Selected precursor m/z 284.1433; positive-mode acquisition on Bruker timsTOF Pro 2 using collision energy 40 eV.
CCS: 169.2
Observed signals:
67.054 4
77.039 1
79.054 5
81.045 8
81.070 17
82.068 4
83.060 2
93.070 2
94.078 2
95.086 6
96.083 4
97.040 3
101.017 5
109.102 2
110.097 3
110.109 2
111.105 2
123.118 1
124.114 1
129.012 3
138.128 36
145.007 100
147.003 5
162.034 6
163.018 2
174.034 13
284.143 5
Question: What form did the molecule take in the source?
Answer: [M+H]+
Question: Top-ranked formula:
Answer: C13H21N3O2S
Question: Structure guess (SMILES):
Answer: Cn1cnc(S(=O)(=O)N2CCC3(CCCCC3)C2)c1
